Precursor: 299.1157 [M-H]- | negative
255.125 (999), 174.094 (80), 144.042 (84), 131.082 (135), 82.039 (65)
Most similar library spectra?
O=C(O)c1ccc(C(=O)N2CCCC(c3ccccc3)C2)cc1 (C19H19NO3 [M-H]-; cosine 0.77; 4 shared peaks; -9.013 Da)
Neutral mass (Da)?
300.1222
Formulas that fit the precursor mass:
C12H17FN4O4 (-1.4 ppm), C15H16N4O3 (+2.5 ppm), C12H20N4O3S (-8.8 ppm); 37 CHNOPSFCl formulas within 10 ppm
Which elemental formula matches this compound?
C15H16N4O3
Label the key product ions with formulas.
255.125 C14H15N4O-, 174.094 C11H12NO-
functional_groups:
carboxylic acid; amide; benzene ring
Assigned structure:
Cc1cc(C(=O)O)ccc1C(=O)N1CCCn2nncc2C1
What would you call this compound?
3-methyl-4-{4H,5H,6H,7H,8H-[1,2,3]triazolo[1,5-a][1,4]diazepine-5-carbonyl}benzoic acid
Which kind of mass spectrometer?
Bruker timsTOF Pro 2
Which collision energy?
40 eV
CCS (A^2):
197.8
